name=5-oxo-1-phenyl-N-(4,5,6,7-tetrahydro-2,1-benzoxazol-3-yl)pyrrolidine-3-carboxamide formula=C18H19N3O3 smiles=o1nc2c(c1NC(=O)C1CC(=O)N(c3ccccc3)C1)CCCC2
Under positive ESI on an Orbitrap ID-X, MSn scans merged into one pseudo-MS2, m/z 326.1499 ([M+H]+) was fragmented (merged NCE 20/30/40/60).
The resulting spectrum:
51.0228 [40] (C4H3+), 77.0384 [34] (C6H5+), 94.0649 [15] (C6H8N+), 95.0489 [25], 96.0806 [16] (C6H10N+)
106.0649 [100] (C7H8N+), 122.0598 [18] (C7H8NO+), 139.0864 [22] (C7H11N2O+), 140.0704 [16], 193.0970 [38] (C10H13N2O2+)
221.0921 [62] (C11H13N2O3+), 326.1498 [40] (C18H20N3O3+)
